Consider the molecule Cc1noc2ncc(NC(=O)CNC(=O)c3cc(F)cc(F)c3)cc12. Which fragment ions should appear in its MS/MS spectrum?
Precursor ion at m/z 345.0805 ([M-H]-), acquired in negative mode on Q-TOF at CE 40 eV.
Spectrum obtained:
SHORT: 132.0219 152.0309 196.0213 | TALL: 133.0286 160.0154
Collision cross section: 180.9
